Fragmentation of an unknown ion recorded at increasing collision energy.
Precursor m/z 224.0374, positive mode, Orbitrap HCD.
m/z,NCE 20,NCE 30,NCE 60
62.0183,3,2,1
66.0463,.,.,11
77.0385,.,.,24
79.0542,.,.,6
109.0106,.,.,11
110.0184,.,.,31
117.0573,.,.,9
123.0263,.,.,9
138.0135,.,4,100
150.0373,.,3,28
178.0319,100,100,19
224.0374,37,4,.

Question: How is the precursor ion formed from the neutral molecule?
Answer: [M+H]+
Question: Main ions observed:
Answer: 178.0319 C9H8NOS+, 150.0373 C8H8NS+
Question: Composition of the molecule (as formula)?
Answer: C10H9NO3S
Question: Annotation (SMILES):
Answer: c1ccc(-c2nc(CC(=O)O)sc2C)o1
